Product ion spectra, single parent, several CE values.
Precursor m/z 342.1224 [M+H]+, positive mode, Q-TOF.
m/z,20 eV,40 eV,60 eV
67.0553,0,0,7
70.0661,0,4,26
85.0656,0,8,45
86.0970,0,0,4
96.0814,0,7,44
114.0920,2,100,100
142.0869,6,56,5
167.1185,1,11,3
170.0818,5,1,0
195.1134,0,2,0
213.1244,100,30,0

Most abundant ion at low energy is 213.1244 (C10H17N2O3+); at high energy it is 114.0920 (C6H12NO+).
Fragments: 213.1244 C10H17N2O3+; 167.1185 C9H15N2O+; 142.0869 C7H12NO2+; 114.0920 C6H12NO+; 96.0814 C6H10N+; 85.0656 C5H9O+; 70.0661 C4H8N+
Formula: C15H20ClN3O4
Smiles: c1(OCCNC(=O)CN2CCCCC(O)C2=O)ccc(Cl)cn1
